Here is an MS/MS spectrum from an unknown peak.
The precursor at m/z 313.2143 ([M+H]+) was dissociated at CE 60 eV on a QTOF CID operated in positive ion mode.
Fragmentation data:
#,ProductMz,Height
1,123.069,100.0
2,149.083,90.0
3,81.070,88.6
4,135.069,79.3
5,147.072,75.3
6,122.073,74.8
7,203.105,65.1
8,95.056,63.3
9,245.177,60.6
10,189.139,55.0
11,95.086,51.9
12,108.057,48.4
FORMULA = C17H24N6
SMILES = Cc1cc(N)n(-c2cc(N3CCC4(CCCC4)CC3)ncn2)n1
